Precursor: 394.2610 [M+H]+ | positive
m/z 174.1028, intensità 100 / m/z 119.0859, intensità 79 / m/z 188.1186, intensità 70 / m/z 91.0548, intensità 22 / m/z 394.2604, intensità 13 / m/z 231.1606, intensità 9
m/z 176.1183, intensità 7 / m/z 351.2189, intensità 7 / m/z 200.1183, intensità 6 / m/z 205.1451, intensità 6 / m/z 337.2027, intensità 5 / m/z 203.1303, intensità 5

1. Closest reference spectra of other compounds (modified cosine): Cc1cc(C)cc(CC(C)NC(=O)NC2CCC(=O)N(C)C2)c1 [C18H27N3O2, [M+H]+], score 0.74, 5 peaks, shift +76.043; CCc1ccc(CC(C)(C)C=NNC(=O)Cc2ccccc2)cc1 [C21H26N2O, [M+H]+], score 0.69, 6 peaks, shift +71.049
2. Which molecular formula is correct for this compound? C23H31N5O
3. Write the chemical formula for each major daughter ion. 188.1186 C11H14N3+, 174.1028 C10H12N3+, 119.0859 C9H11+
4. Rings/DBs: 11
5. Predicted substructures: amide; tertiary amine; benzene ring; pyrrolidine; pyrimidine
6. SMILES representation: c1cccc(C(C)(C)C(=O)N2CC3(CN(C)CC3c3ccnc(N(C)C)n3)C2)c1
7. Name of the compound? 1-{8-[2-(dimethylamino)pyrimidin-4-yl]-6-methyl-2,6-diazaspiro[3.4]octan-2-yl}-2-methyl-2-phenylpropan-1-one
8. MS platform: Bruker timsTOF Pro 2
9. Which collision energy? 40 eV
10. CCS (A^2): 199.8
